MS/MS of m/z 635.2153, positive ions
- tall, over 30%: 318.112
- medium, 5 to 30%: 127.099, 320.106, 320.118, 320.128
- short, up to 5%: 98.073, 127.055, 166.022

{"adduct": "[2M+H]+", "formula": "C15H16ClN5O", "precursor_ion": "C30H33Cl2N10O2+", "fragments": "318.112 C15H17ClN5O+; 127.099 C5H11N4+", "smiles": "Cc1nnc(CNC(=O)Cc2c[nH]c3cc(Cl)ccc23)n1C", "instrument": "Bruker timsTOF Pro 2", "collision_energy": "40 eV", "ccs": "228.3"}
